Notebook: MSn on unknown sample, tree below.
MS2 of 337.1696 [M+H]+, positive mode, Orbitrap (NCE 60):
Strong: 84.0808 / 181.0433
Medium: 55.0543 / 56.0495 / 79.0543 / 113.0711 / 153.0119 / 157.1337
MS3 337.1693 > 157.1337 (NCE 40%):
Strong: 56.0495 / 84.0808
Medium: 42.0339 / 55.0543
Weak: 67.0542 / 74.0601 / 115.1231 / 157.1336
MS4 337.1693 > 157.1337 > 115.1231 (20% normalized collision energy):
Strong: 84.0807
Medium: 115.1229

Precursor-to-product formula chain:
C16H25N4O2S+ -(C8H8N2OS)-> C8H17N2O+ -(C2H2O)-> C6H15N2+
Which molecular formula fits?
C16H24N4O2S
Any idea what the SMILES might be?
c1(NC(=O)N2CCC(N(C)C(C)=O)CC2)nc2c(s1)CCCC2
